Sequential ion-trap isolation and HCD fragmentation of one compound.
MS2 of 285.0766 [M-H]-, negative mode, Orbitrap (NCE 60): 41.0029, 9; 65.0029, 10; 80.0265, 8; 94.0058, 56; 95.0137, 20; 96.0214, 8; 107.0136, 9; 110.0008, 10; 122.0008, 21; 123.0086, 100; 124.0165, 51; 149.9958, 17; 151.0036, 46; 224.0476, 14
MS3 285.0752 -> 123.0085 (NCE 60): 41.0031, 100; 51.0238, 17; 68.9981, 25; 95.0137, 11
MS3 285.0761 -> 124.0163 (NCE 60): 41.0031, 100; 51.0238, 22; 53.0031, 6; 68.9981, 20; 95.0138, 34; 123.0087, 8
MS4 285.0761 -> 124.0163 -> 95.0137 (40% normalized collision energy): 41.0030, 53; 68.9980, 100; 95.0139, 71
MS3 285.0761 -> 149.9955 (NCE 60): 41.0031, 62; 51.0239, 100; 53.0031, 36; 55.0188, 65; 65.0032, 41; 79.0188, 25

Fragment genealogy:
C16H13O5- -(C10H10O2)-> C6H3O3-
C16H13O5- -(C10H9O2)-> C6H4O3- -(CHO)-> C5H3O2-
C16H13O5- -(C9H11O)-> C7H2O4-
formula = C16H14O5
class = Flavonoids / O-methylated flavonoids
smiles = COc1cc2c(cc1O)OC(c1ccccc1)C(O)C2=O
name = 7-Hydroxy-6-methoxydihydroflavonol
main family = Rhytismataceae
